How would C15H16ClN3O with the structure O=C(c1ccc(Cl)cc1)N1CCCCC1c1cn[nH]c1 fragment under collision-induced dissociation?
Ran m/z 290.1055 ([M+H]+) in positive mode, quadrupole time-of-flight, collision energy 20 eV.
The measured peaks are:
MZ <- c(135.0921, 138.9950, 222.0685, 290.1057)
y <- c(36, 100, 25, 3)
ann <- c("C8H11N2+", "C7H4ClO+", "C12H13ClNO+", "C15H17ClN3O+")
CCS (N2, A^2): 167.9
